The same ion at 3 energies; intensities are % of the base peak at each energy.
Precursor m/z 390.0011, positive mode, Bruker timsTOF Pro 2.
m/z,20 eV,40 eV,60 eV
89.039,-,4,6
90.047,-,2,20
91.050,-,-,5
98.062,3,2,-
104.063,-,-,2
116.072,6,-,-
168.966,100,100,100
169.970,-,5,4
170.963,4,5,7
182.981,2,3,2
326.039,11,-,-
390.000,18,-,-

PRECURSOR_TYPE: [M+H]+
Annotate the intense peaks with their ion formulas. 168.966 C7H6Br+, 90.047 C7H6+
Formula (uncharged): C14H16BrNO5S
Deduced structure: O=C(O)C1CCN(C(=O)CS(=O)(=O)Cc2ccc(Br)cc2)C1
What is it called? 1-{2-[(4-bromophenyl)methanesulfonyl]acetyl}pyrrolidine-3-carboxylic acid
